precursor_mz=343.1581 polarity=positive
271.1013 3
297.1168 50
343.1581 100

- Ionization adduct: [M+H]+
- Which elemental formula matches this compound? C18H22N4OS
- Deduce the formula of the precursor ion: C18H23N4OS+
- Proposed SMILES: c1(SCCOCC)nnc(C)c2cnn(-c3ccc(C)c(C)c3)c12
- MS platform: Orbitrap ID-X
- Which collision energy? NCE 20
